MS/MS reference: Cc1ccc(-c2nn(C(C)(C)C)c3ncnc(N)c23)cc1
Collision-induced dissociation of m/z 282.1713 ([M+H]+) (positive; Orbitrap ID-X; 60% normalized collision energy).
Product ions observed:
226.109  1.00
209.082  0.38
199.098  0.18
154.065  0.15
182.071  0.14
184.087  0.09
157.076  0.09
155.060  0.07
183.079  0.04
91.054  0.03
